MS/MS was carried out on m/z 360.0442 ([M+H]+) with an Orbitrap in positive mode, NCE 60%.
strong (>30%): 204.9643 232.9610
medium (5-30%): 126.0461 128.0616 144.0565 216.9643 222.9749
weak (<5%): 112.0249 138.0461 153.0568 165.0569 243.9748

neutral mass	359.0382
formula	C15H14BrN5O
fragments	216.9643 C11H6Br+, 204.9643 C10H6Br+, 128.0616 C10H8+
smiles	CCCn1nnc(NC(=O)c2cccc3c(Br)cccc23)n1
